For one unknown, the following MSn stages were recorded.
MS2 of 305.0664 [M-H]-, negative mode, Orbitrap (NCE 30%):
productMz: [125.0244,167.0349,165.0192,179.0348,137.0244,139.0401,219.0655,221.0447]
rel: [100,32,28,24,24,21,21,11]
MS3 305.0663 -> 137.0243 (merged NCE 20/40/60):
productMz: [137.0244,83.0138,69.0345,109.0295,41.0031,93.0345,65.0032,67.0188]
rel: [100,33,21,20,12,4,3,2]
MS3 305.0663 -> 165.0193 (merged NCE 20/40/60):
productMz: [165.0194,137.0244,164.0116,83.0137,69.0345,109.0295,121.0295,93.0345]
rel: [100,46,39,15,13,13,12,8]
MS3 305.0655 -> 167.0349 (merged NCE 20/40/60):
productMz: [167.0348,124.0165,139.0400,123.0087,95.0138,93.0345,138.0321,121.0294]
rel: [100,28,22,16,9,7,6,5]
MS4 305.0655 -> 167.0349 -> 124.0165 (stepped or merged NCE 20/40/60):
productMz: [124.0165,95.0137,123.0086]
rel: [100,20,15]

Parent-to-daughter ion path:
C15H13O7- -(C8H8O4)-> C7H5O3-
C15H13O7- -(C7H8O3)-> C8H5O4-
C15H13O7- -(C7H6O3)-> C8H7O4- -(C2H3O)-> C6H4O3-
Question: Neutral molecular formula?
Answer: C15H14O7
Question: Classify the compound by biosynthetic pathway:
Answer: Shikimates and Phenylpropanoids; Flavonoids
Question: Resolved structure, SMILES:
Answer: Oc1cc(O)c2c(c1)OC(c1cc(O)c(O)c(O)c1)C(O)C2
Question: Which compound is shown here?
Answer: (+)-epigallocatechin
Question: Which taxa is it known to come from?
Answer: Camellia sinensis, Vitis vinifera, Acacia mearnsii, Vicia faba and 149 more
